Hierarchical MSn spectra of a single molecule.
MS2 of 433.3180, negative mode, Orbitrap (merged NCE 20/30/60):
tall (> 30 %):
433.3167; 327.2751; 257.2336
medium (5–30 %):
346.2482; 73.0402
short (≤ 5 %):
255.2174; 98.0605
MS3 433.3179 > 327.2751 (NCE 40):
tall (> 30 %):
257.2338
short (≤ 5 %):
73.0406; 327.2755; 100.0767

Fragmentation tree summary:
C24H41N4O3- -(C7H6O)-> C17H35N4O2-
Name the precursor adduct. [M-H]-. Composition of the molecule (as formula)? C24H42N4O3. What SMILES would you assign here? c1(CC(NC(=O)CCC)C(=O)NCCCCCCCNCCCCN)ccc(O)cc1. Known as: Philanthotoxin-74.
